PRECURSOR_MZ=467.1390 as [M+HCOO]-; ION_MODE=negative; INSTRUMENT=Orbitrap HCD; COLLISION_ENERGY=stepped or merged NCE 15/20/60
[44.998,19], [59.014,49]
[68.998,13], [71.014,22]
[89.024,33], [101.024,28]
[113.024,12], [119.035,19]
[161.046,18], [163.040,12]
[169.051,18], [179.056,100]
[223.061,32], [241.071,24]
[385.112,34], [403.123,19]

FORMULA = C17H26O12
CLASS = Prenol lipids / Terpene glycosides
NP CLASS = Terpenoids / Monoterpenoids / Iridoids monoterpenoids
NAME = Lamiide
SMILES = COC(=O)C1=COC(OC2OC(CO)C(O)C(O)C2O)C2C1(O)CC(O)C2(C)O
REPORTED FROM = Phyla dulcis, Phlomis linearis, Phlomis aurea, Penstemon strictus and others
